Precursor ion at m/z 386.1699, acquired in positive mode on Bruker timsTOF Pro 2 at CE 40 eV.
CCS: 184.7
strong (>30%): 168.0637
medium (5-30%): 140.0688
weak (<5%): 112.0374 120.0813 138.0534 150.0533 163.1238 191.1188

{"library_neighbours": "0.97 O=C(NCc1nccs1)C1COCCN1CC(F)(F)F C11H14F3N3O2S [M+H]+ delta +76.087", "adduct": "[M+H]+", "formula": "C18H22F3N3O3", "smiles": "Cc1ccc(N2CCN(C(=O)C3COCCN3CC(F)(F)F)CC2=O)cc1"}
